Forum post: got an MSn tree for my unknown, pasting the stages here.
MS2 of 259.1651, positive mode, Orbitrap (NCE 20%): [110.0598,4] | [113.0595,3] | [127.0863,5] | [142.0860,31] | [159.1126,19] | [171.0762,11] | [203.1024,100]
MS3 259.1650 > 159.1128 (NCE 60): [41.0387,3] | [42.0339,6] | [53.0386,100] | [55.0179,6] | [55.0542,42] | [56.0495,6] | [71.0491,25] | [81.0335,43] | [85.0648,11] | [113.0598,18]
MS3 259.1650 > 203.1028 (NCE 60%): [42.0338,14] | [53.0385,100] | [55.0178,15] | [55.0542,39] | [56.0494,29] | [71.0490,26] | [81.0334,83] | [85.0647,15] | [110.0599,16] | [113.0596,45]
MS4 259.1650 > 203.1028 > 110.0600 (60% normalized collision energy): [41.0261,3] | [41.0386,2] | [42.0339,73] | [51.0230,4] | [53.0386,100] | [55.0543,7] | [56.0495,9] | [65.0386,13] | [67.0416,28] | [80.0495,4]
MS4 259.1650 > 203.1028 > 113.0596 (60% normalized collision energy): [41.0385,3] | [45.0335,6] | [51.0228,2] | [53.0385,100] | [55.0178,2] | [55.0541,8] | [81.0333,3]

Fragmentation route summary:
C12H23N2O4+ -(C5H8O2)-> C7H15N2O2+
C12H23N2O4+ -(C4H8)-> C8H15N2O4+ -(C2H7NO3)-> C6H8NO+
C12H23N2O4+ -(C4H8)-> C8H15N2O4+ -(C2H6N2O2)-> C6H9O2+
Adduct	[M+H]+
Formula	C12H22N2O4
Smiles	COC(=O)C1CNCCC1NC(=O)OC(C)(C)C
